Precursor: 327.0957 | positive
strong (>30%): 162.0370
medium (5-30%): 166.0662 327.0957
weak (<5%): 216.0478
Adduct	[M+H]+
Candidate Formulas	C18H15FN2OS (-1.5 ppm), C15H13F3N2O3 (+1.8 ppm), C7H17F3N4O5S (+3.8 ppm); 40 CHNOPSFCl formulas within 5 ppm
Formula	C18H15FN2OS
Groups	amide, thioether, benzene ring, pyridine, aryl fluoride
Smiles	O=C(CCSc1ccc2ccccc2n1)Nc1ccc(F)cc1
Instrument	Orbitrap ID-X
Collision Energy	NCE 20%
